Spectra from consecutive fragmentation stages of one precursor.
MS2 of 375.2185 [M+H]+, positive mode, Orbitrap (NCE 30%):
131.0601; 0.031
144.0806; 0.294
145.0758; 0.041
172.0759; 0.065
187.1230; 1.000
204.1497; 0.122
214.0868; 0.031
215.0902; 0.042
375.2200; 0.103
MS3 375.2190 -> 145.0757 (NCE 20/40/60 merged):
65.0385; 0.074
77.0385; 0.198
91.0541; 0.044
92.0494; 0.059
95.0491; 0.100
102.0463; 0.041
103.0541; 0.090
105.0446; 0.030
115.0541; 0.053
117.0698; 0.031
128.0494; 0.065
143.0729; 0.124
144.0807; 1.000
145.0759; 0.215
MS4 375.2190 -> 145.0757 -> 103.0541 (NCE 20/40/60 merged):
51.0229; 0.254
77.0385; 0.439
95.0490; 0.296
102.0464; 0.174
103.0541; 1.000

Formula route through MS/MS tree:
C23H27N4O+ -(C14H18N2O)-> C9H9N2+ -(CH2N2)-> C8H7+
1. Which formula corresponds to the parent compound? C23H26N4O
2. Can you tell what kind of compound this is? Indoles and derivatives
3. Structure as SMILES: CC(C)CC(NC(=O)Cc1cn(C)c2ccccc12)c1nc2ccccc2[nH]1
